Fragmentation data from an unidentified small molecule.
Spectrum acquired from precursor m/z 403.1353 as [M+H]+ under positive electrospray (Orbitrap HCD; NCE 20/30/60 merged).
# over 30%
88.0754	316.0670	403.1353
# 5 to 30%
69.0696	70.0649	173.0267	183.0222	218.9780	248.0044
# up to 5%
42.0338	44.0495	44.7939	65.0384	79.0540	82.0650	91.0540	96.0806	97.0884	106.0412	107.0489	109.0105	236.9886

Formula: C17H26N2O5S2
Smiles: CC1(N2CCOCC2)CCN(S(=O)(=O)c2cccc(S(C)(=O)=O)c2)CC1
